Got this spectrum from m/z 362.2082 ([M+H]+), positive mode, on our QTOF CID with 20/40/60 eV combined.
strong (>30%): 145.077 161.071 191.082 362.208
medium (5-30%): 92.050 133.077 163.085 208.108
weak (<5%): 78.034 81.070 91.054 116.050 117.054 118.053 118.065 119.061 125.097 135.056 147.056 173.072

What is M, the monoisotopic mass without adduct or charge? 361.2002
Proposed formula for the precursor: C19H28N3O4+
Major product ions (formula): 191.082 C10H11N2O2+; 161.071 C9H9N2O+; 145.077 C9H9N2+
What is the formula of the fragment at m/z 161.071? C9H9N2O+
The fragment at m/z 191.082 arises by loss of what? C9H17NO2
Based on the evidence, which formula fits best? C19H27N3O4
What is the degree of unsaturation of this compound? 8
List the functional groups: amide, aniline nitrogen, pyridine, morpholine
Structure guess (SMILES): O1CCC2(CC1)CC(NC(=O)c1cccnc1N1CCOCC1)CCO2
Name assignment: N-{1,9-dioxaspiro[5.5]undecan-4-yl}-2-(morpholin-4-yl)pyridine-3-carboxamide
